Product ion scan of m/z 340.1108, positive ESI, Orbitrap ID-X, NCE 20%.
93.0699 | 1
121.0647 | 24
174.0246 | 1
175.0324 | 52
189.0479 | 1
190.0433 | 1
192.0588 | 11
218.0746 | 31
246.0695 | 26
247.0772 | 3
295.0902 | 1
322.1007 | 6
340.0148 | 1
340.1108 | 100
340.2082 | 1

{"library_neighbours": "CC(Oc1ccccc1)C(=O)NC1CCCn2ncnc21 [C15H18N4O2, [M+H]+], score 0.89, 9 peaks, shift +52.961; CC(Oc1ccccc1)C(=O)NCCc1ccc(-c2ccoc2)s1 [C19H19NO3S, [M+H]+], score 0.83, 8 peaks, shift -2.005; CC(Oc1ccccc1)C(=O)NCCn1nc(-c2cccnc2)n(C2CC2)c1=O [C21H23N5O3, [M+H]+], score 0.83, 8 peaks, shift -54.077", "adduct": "[M+H]+", "formula": "C18H17N3O2S", "fragments": "322.1007 C18H16N3OS+, 246.0695 C12H12N3OS+, 218.0746 C11H12N3S+, 192.0588 C9H10N3S+, 175.0324 C9H7N2S+, 121.0647 C8H9O+", "neutral_losses": "H2O (water) to 322.1007", "smiles": "CC(Oc1ccccc1)C(=O)NCc1nccnc1-c1ccsc1"}
